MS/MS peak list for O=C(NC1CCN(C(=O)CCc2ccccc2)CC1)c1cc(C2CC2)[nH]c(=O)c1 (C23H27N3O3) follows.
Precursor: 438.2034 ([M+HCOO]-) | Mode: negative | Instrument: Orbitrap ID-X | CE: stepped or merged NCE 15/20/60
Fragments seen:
peak_mz: [41.9981, 44.9978, 66.0345, 106.0660, 125.0718, 132.0453, 134.0609, 148.0766, 260.1408, 392.1981]
i: [9, 3, 4, 7, 2, 4, 81, 2, 12, 100]
